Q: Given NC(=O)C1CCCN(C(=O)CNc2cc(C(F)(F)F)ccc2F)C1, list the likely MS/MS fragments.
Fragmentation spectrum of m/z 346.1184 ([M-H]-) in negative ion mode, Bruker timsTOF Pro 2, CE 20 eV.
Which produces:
**Intense, > 30 %** 213.0281 [C9H4F3N2O-]; 215.0447; 326.1128 [C15H15F3N3O2-]; 346.1214 [C15H16F4N3O2-]
**Moderate, 5–30 %** 185.0368; 235.0528
**Faint, ≤ 5 %** 235.0491
